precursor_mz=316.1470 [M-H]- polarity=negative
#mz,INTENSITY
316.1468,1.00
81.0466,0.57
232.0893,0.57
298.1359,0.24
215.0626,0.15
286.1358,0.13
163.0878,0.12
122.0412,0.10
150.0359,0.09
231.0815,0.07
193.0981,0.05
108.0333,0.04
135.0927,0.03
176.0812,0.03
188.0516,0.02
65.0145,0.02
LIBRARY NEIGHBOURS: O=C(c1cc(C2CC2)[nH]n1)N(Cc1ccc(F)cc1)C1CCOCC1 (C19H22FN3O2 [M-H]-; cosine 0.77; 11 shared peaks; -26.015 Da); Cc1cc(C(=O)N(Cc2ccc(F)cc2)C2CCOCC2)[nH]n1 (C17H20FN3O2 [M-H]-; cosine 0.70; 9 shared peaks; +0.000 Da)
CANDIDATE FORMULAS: C17H20FN3O2 (+1.0 ppm), C12H23F4N3S (-1.9 ppm), C16H25ClFNO2 (-4.8 ppm), C13H16FN9 (+9.5 ppm); 29 CHNOPSFCl formulas within 10 ppm
FORMULA: C17H20FN3O2
FRAGMENTS: 298.1359 C17H17FN3O-; 286.1358 C16H17FN3O-; 232.0893 C12H11FN3O-; 215.0626 C12H8FN2O-; 163.0878 C9H11N2O-
SMILES: Cc1cc(C(=O)N(Cc2cccc(F)c2)CC2CCCO2)[nH]n1
INSTRUMENT: Bruker timsTOF Pro 2
COLLISION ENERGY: 20/40/60 eV combined
CCS: 179.2
